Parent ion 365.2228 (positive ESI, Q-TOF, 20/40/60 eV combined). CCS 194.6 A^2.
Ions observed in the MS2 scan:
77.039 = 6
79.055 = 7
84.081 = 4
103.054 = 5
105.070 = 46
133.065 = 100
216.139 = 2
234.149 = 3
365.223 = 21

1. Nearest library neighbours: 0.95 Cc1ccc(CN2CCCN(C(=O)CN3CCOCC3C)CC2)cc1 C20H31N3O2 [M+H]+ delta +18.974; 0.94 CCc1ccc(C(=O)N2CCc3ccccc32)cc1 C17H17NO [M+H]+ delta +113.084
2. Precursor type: [M+H]+
3. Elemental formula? C23H28N2O2
4. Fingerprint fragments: 77.039 = phenyl
5. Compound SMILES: Cc1cccc(C(=O)NC2(C)CCN(C(=O)c3cccc(C)c3C)C2)c1C
